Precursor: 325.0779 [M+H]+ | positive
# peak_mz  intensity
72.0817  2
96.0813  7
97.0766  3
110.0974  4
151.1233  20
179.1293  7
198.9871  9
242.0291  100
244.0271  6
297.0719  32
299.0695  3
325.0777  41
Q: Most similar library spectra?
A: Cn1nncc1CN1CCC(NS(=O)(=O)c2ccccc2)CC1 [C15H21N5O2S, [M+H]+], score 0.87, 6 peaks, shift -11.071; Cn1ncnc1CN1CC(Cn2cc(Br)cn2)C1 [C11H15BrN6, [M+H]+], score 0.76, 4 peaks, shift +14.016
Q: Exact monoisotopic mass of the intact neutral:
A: 324.0698
Q: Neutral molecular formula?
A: C12H17BrN6
Q: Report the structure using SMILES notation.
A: Cn1nncc1CN1CCC(n2cc(Br)cn2)CC1
Q: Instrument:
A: Bruker timsTOF Pro 2
Q: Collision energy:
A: 20 eV
Q: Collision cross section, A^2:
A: 169.1
